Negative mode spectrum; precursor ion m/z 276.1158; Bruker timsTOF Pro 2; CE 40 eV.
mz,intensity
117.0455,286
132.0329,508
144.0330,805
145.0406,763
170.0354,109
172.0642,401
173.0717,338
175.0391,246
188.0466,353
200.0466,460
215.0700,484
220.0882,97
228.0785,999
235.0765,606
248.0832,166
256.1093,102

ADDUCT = [M-H]-
CANDIDATE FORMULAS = C14H16FN3O2 (+1.5 ppm), C12H21FNO3P (-4.4 ppm), C13H21ClFNO2 (-5.1 ppm); 17 CHNOPSFCl formulas within 10 ppm
FORMULA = C14H16FN3O2
SMILES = O=C(NCCCF)c1ccc2[nH]c(=O)n(C3CC3)c2c1
